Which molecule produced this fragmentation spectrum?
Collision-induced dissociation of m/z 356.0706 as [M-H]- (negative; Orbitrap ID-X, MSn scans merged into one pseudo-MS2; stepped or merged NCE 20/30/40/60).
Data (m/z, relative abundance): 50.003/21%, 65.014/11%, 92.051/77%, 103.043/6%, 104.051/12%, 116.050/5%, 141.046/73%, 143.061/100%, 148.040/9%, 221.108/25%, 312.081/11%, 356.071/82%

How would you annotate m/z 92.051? C6H6N-. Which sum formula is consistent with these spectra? C17H15N3O4S. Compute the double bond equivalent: 12. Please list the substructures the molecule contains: carboxylic acid; aniline nitrogen; sulfonamide; benzene ring; pyrazole. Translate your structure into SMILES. Cc1cc(NS(=O)(=O)c2cnn(-c3ccccc3)c2)cc(C(=O)O)c1.
